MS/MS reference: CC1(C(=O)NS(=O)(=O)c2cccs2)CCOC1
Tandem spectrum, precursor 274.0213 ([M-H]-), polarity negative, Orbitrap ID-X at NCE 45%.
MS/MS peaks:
strong (>30%): 41.998 [CNO-] 82.996 [C4H3S-] 98.991 146.958 [C4H3O2S2-] 274.021 [C10H12NO4S2-]
medium (5-30%): 161.968 [C4H4NO2S2-] 162.952
weak (<5%): 77.965 [NO2S-] 81.034 [C5H5O-] 96.999 99.045 [C5H7O2-]
